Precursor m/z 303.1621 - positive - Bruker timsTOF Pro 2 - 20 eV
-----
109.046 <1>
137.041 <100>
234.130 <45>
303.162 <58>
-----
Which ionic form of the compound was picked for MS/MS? [M+H]+. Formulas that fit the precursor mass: C18H23ClN2 (-0.5 ppm), C16H19FN4O (+1.8 ppm), C12H24F2O6 (+2.4 ppm), C14H24FN2O2P (-3.7 ppm), C11H22N6O2S (+7.7 ppm); 25 CHNOPSFCl formulas within 10 ppm. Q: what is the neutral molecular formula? C16H19FN4O. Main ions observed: 234.130 C14H17FNO+; 137.041 C8H6FO+. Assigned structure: Cc1ccc(F)c(C(=O)N2CCC(Cn3cncn3)CC2)c1.
